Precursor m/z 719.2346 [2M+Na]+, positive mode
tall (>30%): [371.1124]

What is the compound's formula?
C19H16N4O3
Instrument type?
Bruker timsTOF Pro 2
Which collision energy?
20 eV
Collision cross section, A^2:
259.7
